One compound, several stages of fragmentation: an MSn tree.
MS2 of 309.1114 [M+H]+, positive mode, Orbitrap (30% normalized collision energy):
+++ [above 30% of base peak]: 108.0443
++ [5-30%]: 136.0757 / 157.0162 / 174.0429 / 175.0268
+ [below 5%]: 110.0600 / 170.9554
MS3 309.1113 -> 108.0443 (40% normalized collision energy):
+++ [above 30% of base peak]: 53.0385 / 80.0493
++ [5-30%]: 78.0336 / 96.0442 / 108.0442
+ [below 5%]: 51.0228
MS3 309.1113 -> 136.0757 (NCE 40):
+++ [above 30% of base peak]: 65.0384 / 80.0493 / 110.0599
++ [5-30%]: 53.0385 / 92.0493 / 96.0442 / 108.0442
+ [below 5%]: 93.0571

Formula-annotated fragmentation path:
C14H18ClN4O2+ -(C8H12ClN3O)-> C6H6NO+
C14H18ClN4O2+ -(C6H8ClN3O)-> C8H10NO+
{"formula": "C14H17ClN4O2", "smiles": "CCOc1ncccc1CNC(=O)c1nn(CC)cc1Cl", "name": "4-CHLORO-N-[(2-ETHOXYPYRIDIN-3-YL)METHYL]-1-ETHYL-1H-PYRAZOLE-3-CARBOXAMIDE"}
